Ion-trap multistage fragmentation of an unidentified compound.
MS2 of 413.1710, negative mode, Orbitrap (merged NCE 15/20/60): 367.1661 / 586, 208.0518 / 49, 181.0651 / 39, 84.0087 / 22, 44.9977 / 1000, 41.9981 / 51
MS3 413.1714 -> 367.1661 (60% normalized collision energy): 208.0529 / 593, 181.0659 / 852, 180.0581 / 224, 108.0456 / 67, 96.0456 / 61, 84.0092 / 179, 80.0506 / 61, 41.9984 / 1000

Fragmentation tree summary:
C22H25N2O6- -(CH2O2)-> C21H23N2O4-
ADDUCT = [M+HCOO]-
FORMULA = C21H24N2O4
SMILES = COc1ccc(-c2ccccc2C)c(C(=O)N2CC(O)C(CC(N)=O)C2)c1
